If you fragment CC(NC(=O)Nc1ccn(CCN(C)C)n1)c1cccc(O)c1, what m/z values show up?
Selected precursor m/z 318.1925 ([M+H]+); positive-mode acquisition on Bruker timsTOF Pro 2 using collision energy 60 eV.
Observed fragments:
strong (>30%): 72.0816 [C4H10N+] 77.0395 [C6H5+] 91.0546 [C7H7+] 103.0547 [C8H7+] 121.0653 [C8H9O+]
medium (5-30%): 70.0658 [C4H8N+] 93.0703 [C7H9+]
weak (<5%): 102.0468 [C8H6+]
